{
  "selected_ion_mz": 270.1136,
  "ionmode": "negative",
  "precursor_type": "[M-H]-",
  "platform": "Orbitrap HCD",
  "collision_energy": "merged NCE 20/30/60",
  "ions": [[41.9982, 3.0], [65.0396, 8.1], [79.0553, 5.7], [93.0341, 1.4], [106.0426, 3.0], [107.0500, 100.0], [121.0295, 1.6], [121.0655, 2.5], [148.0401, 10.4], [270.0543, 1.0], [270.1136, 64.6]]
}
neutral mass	271.1208
precursor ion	C16H16NO3-
fragments	148.0401 C8H6NO2-, 107.0500 C7H7O-, 79.0553 C6H7-, 65.0396 C5H5-, 41.9982 CNO-
diagnostic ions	41.9982 = cyanate
formula	C16H17NO3
rdbe	9
groups	amide; phenol; methoxy; benzene ring
smiles	c1c(O)cccc1CC(=O)NCc1cccc(OC)c1
